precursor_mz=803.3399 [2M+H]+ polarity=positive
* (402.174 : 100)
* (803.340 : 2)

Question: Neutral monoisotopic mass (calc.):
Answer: 401.1661
Question: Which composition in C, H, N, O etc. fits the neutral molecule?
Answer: C22H27NO4S
Question: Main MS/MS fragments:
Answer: 402.174 C22H28NO4S+
Question: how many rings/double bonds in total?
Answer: 10
Question: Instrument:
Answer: Bruker timsTOF Pro 2
Question: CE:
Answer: 20 eV
Question: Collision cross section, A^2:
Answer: 276.7
